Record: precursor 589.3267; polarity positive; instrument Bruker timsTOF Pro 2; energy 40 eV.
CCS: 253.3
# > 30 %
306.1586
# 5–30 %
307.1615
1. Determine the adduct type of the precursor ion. [2M+Na]+
2. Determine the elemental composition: C17H21N3O
3. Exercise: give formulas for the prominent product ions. 306.1586 C17H21N3NaO+
